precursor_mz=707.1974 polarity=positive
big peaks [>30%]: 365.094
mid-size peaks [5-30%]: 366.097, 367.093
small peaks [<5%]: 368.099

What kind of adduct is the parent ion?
[2M+Na]+
Mass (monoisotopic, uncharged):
342.1038
Molecular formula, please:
C18H18N2O3S
Precursor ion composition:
C36H36N4NaO6S2+
Which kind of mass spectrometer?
Bruker timsTOF Pro 2
CE:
20 eV
CCS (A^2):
250.6
